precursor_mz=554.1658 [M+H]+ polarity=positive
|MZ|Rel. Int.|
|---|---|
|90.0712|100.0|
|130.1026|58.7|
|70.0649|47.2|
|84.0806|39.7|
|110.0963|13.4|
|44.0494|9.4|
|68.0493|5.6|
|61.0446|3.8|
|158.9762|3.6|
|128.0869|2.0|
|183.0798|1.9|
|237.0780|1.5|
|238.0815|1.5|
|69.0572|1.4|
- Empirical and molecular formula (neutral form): C31H30Cl2FNO3
- What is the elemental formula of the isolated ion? C31H31Cl2FNO3+
- Which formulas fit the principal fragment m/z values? 130.1026 C7H13FN+, 110.0963 C7H12N+, 90.0712 C4H9FN+, 84.0806 C5H10N+, 70.0649 C4H8N+
- Which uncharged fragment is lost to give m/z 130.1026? C24H18Cl2O3
- Which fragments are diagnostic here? 70.0649 = pyrrolinium (proline/pyrrolidine immonium)
- Degree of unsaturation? 16
- In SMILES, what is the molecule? O=C(O)c1ccc2c(c1)CCCC(c1ccc(Cl)cc1Cl)=C2c1ccc(OC2CCN(CCCF)C2)cc1
- Which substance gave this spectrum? Amcenestrant
- MS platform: Orbitrap ID-X
- Collision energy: 60% (normalized)
